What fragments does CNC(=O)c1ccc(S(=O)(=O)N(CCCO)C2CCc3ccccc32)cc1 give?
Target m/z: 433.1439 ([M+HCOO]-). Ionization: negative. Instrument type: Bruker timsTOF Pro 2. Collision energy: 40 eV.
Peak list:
strong (>30%): 134.0609 [C8H8NO-] 150.0562 198.0229 [C8H8NO3S-] 271.0764
medium (5-30%): 140.9964 175.0880 293.1753
weak (<5%): 162.0763
